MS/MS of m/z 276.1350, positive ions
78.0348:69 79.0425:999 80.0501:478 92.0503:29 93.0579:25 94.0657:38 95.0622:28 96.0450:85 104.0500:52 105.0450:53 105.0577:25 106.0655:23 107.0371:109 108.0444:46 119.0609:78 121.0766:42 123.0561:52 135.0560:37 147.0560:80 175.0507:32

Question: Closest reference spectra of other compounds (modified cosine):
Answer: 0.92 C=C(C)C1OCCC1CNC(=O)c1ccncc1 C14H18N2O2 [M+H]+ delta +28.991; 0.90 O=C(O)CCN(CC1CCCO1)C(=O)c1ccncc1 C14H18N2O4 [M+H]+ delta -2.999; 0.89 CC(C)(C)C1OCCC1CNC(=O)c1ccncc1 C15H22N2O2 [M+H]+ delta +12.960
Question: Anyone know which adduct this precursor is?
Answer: [M+H]+
Question: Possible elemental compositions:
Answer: C6H19ClFN7O2 (+1.6 ppm), C14H17N3O3 (+2.7 ppm), C12H22NO4P (-3.3 ppm), C8H18N7O2P (+6.4 ppm), C14H20ClF2N (+9.0 ppm); 17 CHNOPSFCl formulas within 10 ppm
Question: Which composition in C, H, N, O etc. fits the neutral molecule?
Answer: C14H17N3O3
Question: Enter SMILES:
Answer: CCCN(C(=O)c1ccncc1)C1CC(=O)N(C)C1=O
Question: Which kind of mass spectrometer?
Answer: Bruker timsTOF Pro 2
Question: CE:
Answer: 60 eV
Question: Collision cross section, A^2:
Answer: 170.6
